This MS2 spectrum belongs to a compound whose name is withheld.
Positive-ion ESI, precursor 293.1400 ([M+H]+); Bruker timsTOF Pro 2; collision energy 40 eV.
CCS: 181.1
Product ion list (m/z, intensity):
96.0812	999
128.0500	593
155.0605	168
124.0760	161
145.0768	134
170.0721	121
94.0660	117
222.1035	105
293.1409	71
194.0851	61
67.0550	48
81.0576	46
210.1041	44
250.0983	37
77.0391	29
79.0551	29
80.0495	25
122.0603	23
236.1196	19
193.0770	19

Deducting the [M+H]+ adduct from the precursor gives 293.1400 - 1.0073 = 292.1327 Da.
Neutral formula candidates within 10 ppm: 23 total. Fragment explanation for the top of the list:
C17H16N4O +1.1 ppm, 100%
C14H17FN4O2 -2.8 ppm, 93%
C15H21N2O2P -4.6 ppm, 97%
C10H13FN10 +6.3 ppm, 93%
We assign C17H16N4O, which fits the MS/MS peaks best (+1.1 ppm; RDBE = 12).
Taking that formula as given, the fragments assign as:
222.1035 C14H12N3+, loss of C3H5NO
170.0721 C10H8N3+, loss of C7H9NO
128.0500 C9H6N+, loss of C8H11N3O
96.0812 C6H10N+, loss of C11H7N3O
94.0660 C6H8N+, loss of C11H9N3O
Fragment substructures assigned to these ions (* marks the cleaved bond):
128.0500 *c1nccc2ccccc12
96.0812 *C12CCN(CC1)C2
94.0660 *C12CCN(CC1)C2
The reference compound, n1c(-c2nccc3ccccc23)noc1C12CCN(CC1)C2, has the formula C17H16N4O.
